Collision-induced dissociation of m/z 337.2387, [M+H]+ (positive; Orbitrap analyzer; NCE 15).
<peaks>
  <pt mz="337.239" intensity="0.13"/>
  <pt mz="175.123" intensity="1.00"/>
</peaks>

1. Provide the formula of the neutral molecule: C21H28N4
2. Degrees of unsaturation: 10
3. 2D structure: N1(c2ccccc2)CCN(Cc2cccnc2N2CCCCC2)CC1
4. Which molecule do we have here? 1-phenyl-4-{[2-(1-piperidinyl)-3-pyridinyl]methyl}piperazine
